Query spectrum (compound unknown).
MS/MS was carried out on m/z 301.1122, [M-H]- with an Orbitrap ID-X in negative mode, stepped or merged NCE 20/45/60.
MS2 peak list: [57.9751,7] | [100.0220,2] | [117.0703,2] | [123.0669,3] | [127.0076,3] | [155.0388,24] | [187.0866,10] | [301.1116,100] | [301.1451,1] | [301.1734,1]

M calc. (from [M-H]-): 301.1122 + 1.0073 = 302.1195 Da
There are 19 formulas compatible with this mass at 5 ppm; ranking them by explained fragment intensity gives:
C15H18N4OS -2.2 ppm, 100%
C12H16F2N4O3 +1.4 ppm, 83%
C8H15FN10S +2.9 ppm, 80%
Result: C15H18N4OS explains the most MS/MS signal at -2.2 ppm, RDBE 9.
Subformula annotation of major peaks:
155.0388 C5H7N4S-, loss of C10H10O
123.0669 C5H7N4-, loss of C10H10OS
Fragment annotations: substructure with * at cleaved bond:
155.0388 *Nc1nnc2n1CCCS2
Final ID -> CCC(C(=O)Nc1nnc2n1CCCS2)c1ccccc1 | C15H18N4OS
